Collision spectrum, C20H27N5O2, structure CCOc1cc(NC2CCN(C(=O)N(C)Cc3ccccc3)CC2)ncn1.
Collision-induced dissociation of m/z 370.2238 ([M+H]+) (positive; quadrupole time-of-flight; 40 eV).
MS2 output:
30-100%: [91.055 [C7H7+]]
5-30%: [84.081 [C5H10N+], 112.051 [C4H6N3O+], 138.030, 140.082 [C6H10N3O+], 221.104 [C10H13N4O2+], 249.135 [C12H17N4O2+]]
0-5%: [150.067 [C7H8N3O+], 166.062, 193.072]
CCS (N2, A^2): 186.3
